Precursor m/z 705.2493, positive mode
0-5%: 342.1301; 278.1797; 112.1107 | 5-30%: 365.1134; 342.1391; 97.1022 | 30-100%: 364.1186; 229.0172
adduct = [2M+Na]+
neutral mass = 341.1297
formula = C16H23NO5S
fragments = 229.0172 C9H9O5S+, 97.1022 C7H13+
smiles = COc1ccc(CC(=O)O)cc1S(=O)(=O)N1CCCC1C(C)C
name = 2-(4-methoxy-3-{[2-(propan-2-yl)pyrrolidin-1-yl]sulfonyl}phenyl)acetic acid
instrument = Bruker timsTOF Pro 2
collision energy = 60 eV
ccs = 254.4
